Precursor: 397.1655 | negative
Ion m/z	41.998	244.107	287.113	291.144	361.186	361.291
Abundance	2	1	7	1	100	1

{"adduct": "[M+Cl]-", "formula": "C18H26N4O4", "smiles": "O=C(Nc1ncccc1C(=O)NC1CN(C(=O)OC(C)(C)C)C1)C(C)C", "instrument": "Orbitrap ID-X", "collision_energy": "15% (normalized)"}
